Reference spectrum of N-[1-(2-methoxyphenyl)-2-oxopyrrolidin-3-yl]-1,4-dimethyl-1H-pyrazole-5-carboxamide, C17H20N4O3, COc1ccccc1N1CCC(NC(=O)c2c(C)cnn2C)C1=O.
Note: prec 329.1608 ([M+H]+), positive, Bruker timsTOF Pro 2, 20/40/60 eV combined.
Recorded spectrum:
329.1613:27 = C17H21N4O3+; 311.1507:11 = C17H19N4O2+; 190.0868:28 = C11H12NO2+; 162.0918:11 = C10H12NO+; 147.0680:3 = C7H7N4+; 136.0762:6 = C8H10NO+; 130.0656:4 = C9H8N+; 123.0557:100 = C6H7N2O+; 121.0523:4; 120.0447:5 = C7H6NO+; 97.0765:4 = C5H9N2+
